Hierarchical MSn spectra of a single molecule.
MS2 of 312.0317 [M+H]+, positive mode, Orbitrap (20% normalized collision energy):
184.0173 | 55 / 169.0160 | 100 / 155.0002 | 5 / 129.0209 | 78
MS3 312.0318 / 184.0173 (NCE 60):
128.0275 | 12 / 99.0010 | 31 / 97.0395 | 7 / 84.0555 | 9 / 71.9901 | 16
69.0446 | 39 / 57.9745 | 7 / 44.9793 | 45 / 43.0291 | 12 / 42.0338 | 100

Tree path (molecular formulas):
C11H11ClN5O2S+, minus C5H5ClN2 gives C6H6N3O2S+
Which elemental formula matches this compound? C11H10ClN5O2S. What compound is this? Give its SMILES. Cc1n[nH]c(SCC(=O)Nc2ccc(Cl)cn2)nc1=O.
